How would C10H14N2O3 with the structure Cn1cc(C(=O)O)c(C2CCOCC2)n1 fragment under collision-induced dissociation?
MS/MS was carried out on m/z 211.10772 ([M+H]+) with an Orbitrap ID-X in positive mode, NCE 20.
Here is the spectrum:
w up to 5% | 137.10714 [C8H13N2+] / 181.09704 [C9H13N2O2+] / 149.07078 [C8H9N2O+] / 149.10712 [C9H13N2+] / 151.08636 [C8H11N2O+] / 167.11772 [C9H15N2O+]
m 5 to 30% | 211.10764 [C10H15N2O3+] / 175.08646 [C10H11N2O+] / 165.10205 [C9H13N2O+] / 163.08642 [C9H11N2O+]
s over 30% | 193.09697 [C10H13N2O2+] / 147.09146 [C9H11N2+]
